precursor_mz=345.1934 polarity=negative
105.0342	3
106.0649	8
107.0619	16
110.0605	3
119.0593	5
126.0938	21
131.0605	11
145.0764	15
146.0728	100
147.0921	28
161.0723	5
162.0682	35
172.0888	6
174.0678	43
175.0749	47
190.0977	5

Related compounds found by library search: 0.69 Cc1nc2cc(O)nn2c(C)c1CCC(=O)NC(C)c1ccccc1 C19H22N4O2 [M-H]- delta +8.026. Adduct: [M-H]-. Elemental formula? C18H26N4O3. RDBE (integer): 8. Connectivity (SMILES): C1(NC(=O)CCc2c(C)nc3cc(O)nn3c2C)CC(C)OC(C)C1. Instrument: Bruker timsTOF Pro 2. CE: 60 eV. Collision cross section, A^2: 184.2.
